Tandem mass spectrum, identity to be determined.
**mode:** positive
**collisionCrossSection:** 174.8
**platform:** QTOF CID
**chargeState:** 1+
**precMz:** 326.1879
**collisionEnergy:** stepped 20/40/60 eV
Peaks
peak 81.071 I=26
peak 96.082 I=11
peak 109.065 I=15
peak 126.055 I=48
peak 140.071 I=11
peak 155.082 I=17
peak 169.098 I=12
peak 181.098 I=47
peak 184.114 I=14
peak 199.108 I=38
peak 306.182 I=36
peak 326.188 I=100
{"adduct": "[M+H]+", "neutral_losses": "FH (hydrogen fluoride) to 306.182", "formula": "C16H24FN3O3", "smiles": "CNC(=O)C1CC(=O)N(C2CN(C(=O)C3(F)CCCCC3)C2)C1"}
